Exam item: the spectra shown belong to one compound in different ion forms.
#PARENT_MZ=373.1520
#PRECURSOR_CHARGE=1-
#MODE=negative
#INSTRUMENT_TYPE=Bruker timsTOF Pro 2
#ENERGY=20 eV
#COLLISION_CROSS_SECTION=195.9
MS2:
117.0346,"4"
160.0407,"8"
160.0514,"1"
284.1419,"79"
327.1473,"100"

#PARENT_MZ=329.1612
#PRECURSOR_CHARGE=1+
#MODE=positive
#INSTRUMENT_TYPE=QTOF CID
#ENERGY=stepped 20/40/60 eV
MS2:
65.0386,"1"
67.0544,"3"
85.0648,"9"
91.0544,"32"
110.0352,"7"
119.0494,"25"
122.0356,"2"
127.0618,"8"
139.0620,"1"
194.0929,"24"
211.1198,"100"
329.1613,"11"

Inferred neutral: 328.1538 from 373.1520 as [M+HCOO]-, 328.1539 from 329.1612 as [M+H]+
- State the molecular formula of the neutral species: C17H20N4O3
- Peak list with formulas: from the [M+HCOO]- precursor, 327.1473 C17H19N4O3-, 284.1419 C16H18N3O2-, 160.0407 C9H6NO2-, 117.0346 C8H5O-
- Best-matching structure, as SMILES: O=C(Nc1cnn(CC2CCCO2)c1)NC1COc2ccccc21
